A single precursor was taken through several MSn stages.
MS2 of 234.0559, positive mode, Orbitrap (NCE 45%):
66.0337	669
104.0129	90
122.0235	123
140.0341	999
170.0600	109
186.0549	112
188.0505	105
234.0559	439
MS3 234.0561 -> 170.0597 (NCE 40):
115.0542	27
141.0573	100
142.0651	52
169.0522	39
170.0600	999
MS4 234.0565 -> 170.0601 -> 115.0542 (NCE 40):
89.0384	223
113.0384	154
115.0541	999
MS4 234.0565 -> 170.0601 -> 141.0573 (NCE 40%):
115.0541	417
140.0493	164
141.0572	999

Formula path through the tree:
C12H9FNO3+ -(CHFO2)-> C11H8NO+ -(C2HNO)-> C9H7+
C12H9FNO3+ -(CHFO2)-> C11H8NO+ -(CHO)-> C10H7N+
By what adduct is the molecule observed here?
[M+H]+
What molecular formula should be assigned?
C12H8FNO3
Structure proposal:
O=C(O)c1ccnc(Oc2ccccc2F)c1
